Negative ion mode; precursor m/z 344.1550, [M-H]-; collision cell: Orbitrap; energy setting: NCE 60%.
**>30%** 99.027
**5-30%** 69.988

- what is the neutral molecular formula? C17H23N5OS
- how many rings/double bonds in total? 9
- Translate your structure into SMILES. CCCc1nnsc1C(=O)NCC1CCN(c2ccncc2)CC1
